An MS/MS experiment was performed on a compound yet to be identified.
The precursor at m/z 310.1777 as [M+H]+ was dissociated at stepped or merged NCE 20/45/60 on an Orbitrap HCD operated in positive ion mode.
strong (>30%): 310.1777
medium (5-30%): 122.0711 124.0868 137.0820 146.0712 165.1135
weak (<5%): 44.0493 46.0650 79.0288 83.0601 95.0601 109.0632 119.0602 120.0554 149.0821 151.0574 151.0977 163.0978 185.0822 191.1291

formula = C16H19N7
smiles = CN(C)c1ccc(N2CCN(c3cnccc3C#N)CC2)nn1
